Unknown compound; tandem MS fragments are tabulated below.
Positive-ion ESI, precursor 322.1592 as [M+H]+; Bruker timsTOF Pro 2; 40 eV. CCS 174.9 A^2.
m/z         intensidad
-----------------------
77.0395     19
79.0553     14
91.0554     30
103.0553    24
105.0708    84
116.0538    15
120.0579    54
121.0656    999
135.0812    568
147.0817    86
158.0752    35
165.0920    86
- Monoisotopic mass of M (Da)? 321.1511
- Report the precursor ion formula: C16H24N3O2S+
- Interpreted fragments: 165.0920 C10H13O2+, 135.0812 C9H11O+, 121.0656 C8H9O+
- The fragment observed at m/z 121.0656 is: C8H9O+
- The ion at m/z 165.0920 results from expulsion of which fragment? C6H11N3S
- Marker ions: 91.0554 = benzyl/tropylium
- MolecularFormula: C16H23N3O2S
- What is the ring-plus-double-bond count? 7
- What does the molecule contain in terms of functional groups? alcohol, methoxy, aniline nitrogen, benzene ring
- 2D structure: COc1ccc(C(CCO)Nc2nc(CC(C)C)ns2)cc1
